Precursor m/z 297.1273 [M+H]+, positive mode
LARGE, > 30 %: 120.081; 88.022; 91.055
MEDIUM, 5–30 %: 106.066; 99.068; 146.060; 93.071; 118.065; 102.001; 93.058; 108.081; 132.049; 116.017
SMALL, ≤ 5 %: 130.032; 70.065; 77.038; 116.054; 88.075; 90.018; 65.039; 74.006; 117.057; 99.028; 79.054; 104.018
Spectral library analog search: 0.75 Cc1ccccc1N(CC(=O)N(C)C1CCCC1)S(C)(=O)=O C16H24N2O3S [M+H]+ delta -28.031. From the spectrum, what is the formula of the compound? C14H20N2O3S. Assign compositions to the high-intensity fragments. 120.081 C8H10N+; 106.066 C7H8N+; 99.068 C5H9NO+; 91.055 C7H7+; 88.022 C3H6NS+. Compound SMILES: Cc1ccc(NC(=O)CSCC(=O)NCCCO)cc1. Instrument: Bruker timsTOF Pro 2. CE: 60 eV. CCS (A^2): 175.2.
